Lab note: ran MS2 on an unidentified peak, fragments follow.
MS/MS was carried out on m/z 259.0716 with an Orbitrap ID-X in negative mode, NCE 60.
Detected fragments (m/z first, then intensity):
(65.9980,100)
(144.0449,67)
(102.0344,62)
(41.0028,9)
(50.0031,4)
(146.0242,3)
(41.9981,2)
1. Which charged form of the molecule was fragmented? [M-H]-
2. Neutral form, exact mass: 260.0797
3. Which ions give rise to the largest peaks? 144.0449 C9H6NO-, 65.9980 C3NO-, 50.0031 C3N-, 41.0028 C2HO-
4. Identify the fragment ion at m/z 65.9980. C3NO-
5. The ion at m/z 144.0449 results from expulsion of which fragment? C4H5NO3
6. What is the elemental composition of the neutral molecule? C13H12N2O4
7. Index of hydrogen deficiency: 9
8. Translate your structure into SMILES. CC(NC(=O)c1cc(-c2ccccc2)on1)C(=O)O
